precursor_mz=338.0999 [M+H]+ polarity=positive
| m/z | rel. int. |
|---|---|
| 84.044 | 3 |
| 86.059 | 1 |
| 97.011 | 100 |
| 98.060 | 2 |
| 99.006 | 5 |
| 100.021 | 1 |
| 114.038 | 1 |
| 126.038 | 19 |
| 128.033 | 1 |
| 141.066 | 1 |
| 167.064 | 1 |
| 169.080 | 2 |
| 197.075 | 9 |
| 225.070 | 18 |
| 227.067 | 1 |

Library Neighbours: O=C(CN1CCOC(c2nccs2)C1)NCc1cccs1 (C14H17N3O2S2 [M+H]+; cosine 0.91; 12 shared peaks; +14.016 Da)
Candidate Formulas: C15H19N3O2S2 (+2.2 ppm), C9H21FNO9P (-3.5 ppm), C11H17ClFN5O4 (-8.0 ppm), C12H21ClN3O4P (-9.5 ppm); 81 CHNOPSFCl formulas within 10 ppm
Formula: C15H19N3O2S2
Precursor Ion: C15H20N3O2S2+
Fragments: 225.070 C10H13N2O2S+, 197.075 C9H13N2OS+, 126.038 C6H8NS+, 97.011 C5H5S+, 84.044 C4H6NO+
Rdbe: 8
Smiles: Cc1csc(C2CN(CC(=O)NCc3cccs3)CCO2)n1
Name: 2-[2-(4-methyl-1,3-thiazol-2-yl)morpholin-4-yl]-N-[(thiophen-2-yl)methyl]acetamide
Instrument: Bruker timsTOF Pro 2
Collision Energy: 40 eV
Ccs: 176.8
